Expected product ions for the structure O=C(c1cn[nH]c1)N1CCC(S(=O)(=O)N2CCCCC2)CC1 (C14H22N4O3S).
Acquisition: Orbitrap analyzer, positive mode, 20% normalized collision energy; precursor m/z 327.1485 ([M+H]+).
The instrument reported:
MZ	Intensity [%]
178.0977	100
95.0240	21
327.1486	17
84.0808	17
98.0964	17
86.0964	16
233.1321	6
